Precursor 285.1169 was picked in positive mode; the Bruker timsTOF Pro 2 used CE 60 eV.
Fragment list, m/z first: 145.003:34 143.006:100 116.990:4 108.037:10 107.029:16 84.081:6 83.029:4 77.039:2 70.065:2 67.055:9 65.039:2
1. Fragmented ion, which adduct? [M+H]+
2. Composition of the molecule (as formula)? C14H18ClFN2O
3. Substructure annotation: amide, primary amine, benzene ring, aryl fluoride, aryl chloride
4. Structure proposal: CN(Cc1ccc(F)cc1Cl)C(=O)C1CCCC1N
